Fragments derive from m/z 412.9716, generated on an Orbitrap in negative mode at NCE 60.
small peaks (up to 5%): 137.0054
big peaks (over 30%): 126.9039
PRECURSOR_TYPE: [M-H]-
Composition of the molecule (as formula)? C16H15IO3S
Which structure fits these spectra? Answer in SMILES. COc1ccc(CC(=O)O)cc1SCc1ccccc1I
Common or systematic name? {3-[(2-iodobenzyl)sulfanyl]-4-methoxyphenyl}acetic acid
